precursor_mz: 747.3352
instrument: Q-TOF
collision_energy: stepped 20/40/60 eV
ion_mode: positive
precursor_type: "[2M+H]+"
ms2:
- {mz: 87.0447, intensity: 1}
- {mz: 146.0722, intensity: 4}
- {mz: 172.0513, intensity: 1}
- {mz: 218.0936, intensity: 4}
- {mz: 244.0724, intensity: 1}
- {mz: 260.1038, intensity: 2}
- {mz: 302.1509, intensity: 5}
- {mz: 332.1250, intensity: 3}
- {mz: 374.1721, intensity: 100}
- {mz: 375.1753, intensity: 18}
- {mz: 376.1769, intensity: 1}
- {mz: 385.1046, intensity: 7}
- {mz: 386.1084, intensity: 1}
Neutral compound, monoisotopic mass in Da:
373.1638
State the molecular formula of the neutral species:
C19H23N3O5
Which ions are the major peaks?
374.1721 C19H24N3O5+, 302.1509 C16H20N3O3+, 218.0936 C11H12N3O2+
Proposed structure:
CC(C)OC1(c2nc(-c3ccc(N4CCCOC4=O)cc3)no2)CCOC1
